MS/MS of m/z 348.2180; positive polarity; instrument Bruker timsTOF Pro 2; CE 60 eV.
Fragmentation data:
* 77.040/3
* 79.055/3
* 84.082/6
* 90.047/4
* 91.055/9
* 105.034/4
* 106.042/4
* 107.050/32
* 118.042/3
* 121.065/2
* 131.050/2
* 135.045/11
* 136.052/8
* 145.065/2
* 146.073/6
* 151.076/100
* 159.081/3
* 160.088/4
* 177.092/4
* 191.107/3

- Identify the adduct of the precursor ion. [M+H]+
- Formula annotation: C20H29NO4
- Structure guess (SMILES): COc1ccc(CCC2CCCCN2C(=O)C2CCOC2)cc1OC
